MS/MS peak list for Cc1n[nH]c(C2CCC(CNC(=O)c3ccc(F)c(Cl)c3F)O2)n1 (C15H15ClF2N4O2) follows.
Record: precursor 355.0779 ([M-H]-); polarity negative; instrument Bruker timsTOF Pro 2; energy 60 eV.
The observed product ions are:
strong (>30%): 122.0723 [C6H8N3-]
medium (5-30%): 146.9817 [C6H2ClF2-] 148.0208 [C8H3FNO-] 121.0652
weak (<5%): 110.0353 [C4H4N3O-] 128.0141 95.0491
CCS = 186.3
